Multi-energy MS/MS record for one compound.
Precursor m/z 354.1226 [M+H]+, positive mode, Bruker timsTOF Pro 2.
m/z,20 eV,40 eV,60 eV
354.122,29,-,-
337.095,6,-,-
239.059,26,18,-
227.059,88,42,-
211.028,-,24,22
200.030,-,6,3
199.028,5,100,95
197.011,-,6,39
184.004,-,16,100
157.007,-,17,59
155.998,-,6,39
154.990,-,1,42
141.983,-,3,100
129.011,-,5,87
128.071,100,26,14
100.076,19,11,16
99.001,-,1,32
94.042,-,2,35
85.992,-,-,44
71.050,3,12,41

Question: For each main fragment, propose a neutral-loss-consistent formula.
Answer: 239.059 C11H12ClN2O2+, 227.059 C10H12ClN2O2+, 211.028 C9H8ClN2O2+, 199.028 C8H8ClN2O2+, 157.007 C7H6ClO2+, 154.990 C7H4ClO2+, 129.011 C6H6ClO+, 100.076 C5H10NO+
Question: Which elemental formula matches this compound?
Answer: C16H20ClN3O4
Question: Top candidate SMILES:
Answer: Clc1cc(-c2noc(C3OCCC3CN)n2)cc(OC)c1OCC
